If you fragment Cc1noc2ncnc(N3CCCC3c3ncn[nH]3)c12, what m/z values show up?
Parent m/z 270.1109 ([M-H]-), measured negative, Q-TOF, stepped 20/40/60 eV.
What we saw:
picco 149.047: 100
picco 108.057: 90
picco 270.111: 33
picco 120.057: 26
picco 106.041: 25
picco 122.036: 21
picco 94.041: 5
picco 107.049: 3
